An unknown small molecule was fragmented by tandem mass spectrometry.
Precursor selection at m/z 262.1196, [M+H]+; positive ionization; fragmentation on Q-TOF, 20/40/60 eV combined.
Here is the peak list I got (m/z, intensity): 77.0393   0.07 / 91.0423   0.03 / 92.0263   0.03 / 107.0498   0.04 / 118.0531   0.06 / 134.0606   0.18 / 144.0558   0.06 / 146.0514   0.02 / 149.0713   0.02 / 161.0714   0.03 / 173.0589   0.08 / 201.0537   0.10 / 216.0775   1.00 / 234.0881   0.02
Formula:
C13H15N3O3
Proposed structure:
CCOC(=O)c1ncn(-c2ccc(OC)cc2)c1N
